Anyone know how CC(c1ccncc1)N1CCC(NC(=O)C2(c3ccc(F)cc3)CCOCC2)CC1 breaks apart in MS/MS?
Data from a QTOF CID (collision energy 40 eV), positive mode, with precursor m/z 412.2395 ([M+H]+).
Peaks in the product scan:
**Dominant, 30-100%** 106.066 [C7H8N+]; 109.045 [C7H6F+]; 149.077 [C10H10F+]; 179.087 [C11H12FO+]; 189.139 [C12H17N2+]
**Intermediate, 5-30%** 80.050; 84.081 [C5H10N+]; 110.097 [C7H12N+]; 123.061 [C8H8F+]; 135.061 [C9H8F+]; 151.056 [C9H8FO+]; 161.076 [C11H10F+]; 276.140 [C16H19FNO2+]; 290.156 [C17H21FNO2+]; 333.198 [C19H26FN2O2+]; 412.240 [C24H31FN3O2+]
